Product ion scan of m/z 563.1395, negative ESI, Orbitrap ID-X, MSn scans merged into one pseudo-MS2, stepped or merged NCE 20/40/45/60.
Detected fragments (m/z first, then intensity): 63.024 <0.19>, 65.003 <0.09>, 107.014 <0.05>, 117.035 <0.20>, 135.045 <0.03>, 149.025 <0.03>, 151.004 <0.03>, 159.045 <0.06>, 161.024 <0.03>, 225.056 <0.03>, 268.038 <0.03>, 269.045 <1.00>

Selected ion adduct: [M-H]-. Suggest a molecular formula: C26H28O14. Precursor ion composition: C26H27O14-. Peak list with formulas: 269.045 C15H9O5-; 268.038 C15H8O5-; 225.056 C14H9O3-; 135.045 C8H7O2-; 117.035 C8H5O-; 107.014 C6H3O2-; 65.003 C4HO-; 63.024 C5H3-. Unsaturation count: 13. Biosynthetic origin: Shikimates and Phenylpropanoids / Flavonoids / Flavones. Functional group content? phenol; alcohol; glycoside; benzene ring. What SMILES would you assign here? O=c1cc(-c2ccc(O)cc2)oc2cc(OC3OC(CO)C(O)C(O)C3OC3OCC(O)(CO)C3O)cc(O)c12. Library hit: apiin.
